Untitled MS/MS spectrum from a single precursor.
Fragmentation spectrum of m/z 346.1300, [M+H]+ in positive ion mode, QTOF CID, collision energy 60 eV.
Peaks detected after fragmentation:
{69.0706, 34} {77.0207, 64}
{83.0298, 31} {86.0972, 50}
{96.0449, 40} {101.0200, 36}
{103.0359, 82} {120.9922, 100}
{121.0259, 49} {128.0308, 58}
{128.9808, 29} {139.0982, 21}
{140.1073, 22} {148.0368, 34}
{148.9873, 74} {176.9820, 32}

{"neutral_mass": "345.1222", "precursor_ion": "C13H23F3NO4S+", "fragments": "148.0368 C6H5F3N+, 121.0259 C5H4F3+, 103.0359 C5H5F2+, 101.0200 C5H3F2+, 96.0449 C5H6NO+, 86.0972 C5H12N+, 77.0207 C3H3F2+, 69.0706 C5H9+", "formula": "C13H22F3NO4S", "rdbe": "2", "groups": "amide; sulfone; trifluoromethyl", "smiles": "CCOCC(NC(=O)C1CS(=O)(=O)CC1C(F)(F)F)C(C)C"}
